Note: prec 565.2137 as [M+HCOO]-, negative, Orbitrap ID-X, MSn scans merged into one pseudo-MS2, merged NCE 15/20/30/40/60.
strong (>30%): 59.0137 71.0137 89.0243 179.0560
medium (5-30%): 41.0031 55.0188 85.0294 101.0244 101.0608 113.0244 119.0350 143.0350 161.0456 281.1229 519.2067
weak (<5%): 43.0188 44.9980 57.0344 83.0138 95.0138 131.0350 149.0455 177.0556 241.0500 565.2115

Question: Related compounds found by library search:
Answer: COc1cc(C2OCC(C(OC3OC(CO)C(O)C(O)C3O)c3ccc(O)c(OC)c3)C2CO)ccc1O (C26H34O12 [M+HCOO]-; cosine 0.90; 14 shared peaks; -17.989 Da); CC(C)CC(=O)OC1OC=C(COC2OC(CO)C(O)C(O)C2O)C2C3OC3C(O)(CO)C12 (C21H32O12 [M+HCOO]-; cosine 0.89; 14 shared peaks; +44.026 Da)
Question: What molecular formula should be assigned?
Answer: C23H36O13
Question: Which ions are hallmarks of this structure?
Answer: 113.0244 = hexuronic-acid or hexose ring fragment; 59.0137 = acetate or sugar cross-ring ion
Question: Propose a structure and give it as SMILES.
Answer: CC(=O)OCC1(O)C(O)CC2C(COC3OC(CO)C(O)C(O)C3O)=COC(OC(=O)CC(C)C)C21
